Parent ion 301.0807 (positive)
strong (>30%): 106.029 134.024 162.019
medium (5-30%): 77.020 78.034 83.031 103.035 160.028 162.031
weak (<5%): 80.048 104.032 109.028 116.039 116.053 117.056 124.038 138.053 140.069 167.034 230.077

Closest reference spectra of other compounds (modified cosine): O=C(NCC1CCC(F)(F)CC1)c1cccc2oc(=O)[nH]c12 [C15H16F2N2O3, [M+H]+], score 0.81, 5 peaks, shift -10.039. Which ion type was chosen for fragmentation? [M+H]+. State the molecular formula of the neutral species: C13H11F3N2O3. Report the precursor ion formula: C13H12F3N2O3+. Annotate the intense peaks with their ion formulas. 162.019 C8H4NO3+, 134.024 C7H4NO2+, 78.034 C5H4N+. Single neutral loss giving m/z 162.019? C5H8F3N. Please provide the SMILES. O=C(c1ccc2oc(=O)[nH]c2c1)N1CCCC1C(F)(F)F. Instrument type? Bruker timsTOF Pro 2. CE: 60 eV.
